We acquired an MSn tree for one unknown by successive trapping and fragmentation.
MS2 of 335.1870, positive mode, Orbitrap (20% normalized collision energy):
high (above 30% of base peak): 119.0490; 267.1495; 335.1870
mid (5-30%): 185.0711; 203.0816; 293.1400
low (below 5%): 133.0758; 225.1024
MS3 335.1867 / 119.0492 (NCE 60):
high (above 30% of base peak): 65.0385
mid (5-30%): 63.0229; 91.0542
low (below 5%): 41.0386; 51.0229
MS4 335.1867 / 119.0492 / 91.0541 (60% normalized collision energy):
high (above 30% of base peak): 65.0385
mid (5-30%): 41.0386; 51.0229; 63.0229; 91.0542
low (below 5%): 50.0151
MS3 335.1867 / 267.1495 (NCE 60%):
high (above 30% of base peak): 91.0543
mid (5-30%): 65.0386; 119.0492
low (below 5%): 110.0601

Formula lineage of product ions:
C20H23N4O+, minus C12H16N4 gives C8H7O+, minus CO gives C7H7+
C20H23N4O+, minus C3H4N2 gives C17H19N2O+
Adduct: [M+H]+
Formula: C20H22N4O
Name: 3-[(1H-imidazol-1-yl)methyl]-N-(propan-2-yl)-N-[(pyridin-2-yl)methyl]benzamide
Smiles: CC(C)N(Cc1ccccn1)C(=O)c1cccc(Cn2ccnc2)c1
